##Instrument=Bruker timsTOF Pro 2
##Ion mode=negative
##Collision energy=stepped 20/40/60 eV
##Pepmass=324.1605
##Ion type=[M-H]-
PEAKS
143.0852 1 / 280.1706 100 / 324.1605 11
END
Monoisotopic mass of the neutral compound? 325.1678. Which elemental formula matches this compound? C20H23NO3. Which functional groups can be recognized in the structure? carboxylic acid; tertiary amine; benzene ring; piperidine; furan. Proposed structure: O=C(O)c1ccc(CN2CCC3(CCc4ccccc4C3)CC2)o1. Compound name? 5-({3,4-dihydro-1H-spiro[naphthalene-2,4'-piperidin]-1'-yl}methyl)furan-2-carboxylic acid.
